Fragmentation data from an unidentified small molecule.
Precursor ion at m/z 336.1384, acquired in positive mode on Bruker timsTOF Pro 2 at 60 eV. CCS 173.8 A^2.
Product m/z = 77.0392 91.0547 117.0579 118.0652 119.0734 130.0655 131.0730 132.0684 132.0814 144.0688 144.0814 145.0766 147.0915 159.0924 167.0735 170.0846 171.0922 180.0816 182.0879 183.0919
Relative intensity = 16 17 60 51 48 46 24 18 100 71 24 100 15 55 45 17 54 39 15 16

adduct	[M+H]+
formula	C16H21N3O3S
smiles	o1nc(CNc2cccc3c2CCN(S(=O)(=O)CC)C3)cc1C
name	2-(ethanesulfonyl)-N-[(5-methyl-1,2-oxazol-3-yl)methyl]-1,2,3,4-tetrahydroisoquinolin-5-amine
